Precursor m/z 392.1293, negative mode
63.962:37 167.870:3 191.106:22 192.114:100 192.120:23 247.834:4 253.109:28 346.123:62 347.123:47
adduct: [M+HCOO]-
formula: C17H21N3O3S
precursor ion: C18H22N3O5S-
fragments: 346.123 C17H20N3O3S-, 192.114 C10H14N3O-, 63.962 O2S-
groups: amide; sulfonamide; benzene ring; piperidine
smiles: O=C(NC1CCN(S(=O)(=O)Cc2ccccc2)CC1)c1cc[nH]c1
instrument: Bruker timsTOF Pro 2
collision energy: 40 eV
ccs: 275.6
